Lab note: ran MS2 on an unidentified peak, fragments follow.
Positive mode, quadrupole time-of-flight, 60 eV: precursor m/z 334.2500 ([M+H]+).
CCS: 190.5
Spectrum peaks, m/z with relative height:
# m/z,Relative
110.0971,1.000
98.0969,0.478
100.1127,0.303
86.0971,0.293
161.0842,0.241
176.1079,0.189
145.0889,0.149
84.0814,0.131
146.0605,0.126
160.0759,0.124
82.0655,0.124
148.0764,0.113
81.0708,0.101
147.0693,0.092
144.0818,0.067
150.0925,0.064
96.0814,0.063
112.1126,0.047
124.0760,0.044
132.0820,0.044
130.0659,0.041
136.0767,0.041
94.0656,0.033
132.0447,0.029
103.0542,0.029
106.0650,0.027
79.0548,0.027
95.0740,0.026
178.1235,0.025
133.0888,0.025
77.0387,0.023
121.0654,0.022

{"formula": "C19H31N3O2", "rdbe": "6", "groups": "amide; methoxy; tertiary amine; aniline nitrogen; benzene ring; piperidine", "smiles": "N1(C(C)C(=O)NCC(C)C)CCC(Nc2cccc(OC)c2)CC1"}
